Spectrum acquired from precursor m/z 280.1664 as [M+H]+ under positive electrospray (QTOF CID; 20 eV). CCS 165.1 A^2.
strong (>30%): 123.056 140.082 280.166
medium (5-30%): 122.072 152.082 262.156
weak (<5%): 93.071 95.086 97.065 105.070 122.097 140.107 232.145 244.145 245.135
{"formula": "C14H21N3O3", "smiles": "Cc1[nH]nc(C(=O)NC2CC(O)C23CCOCC3)c1C"}
